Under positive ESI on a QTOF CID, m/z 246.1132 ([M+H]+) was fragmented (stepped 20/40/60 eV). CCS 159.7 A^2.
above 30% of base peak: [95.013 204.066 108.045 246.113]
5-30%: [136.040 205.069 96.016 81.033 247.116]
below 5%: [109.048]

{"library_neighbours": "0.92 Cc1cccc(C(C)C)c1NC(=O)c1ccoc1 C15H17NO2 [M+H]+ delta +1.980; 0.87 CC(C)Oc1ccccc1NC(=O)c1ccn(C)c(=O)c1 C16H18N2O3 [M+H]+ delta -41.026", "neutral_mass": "245.1052", "candidate_formulas": "C14H15NO3 (+3.0 ppm), C12H12FN5 (-7.1 ppm), C9H15F4NO2 (+8.3 ppm); 12 CHNOPSFCl formulas within 10 ppm", "formula": "C14H15NO3", "rdbe": "8", "smiles": "C(C)(C)Oc1ccc(NC(=O)c2ccoc2)cc1"}
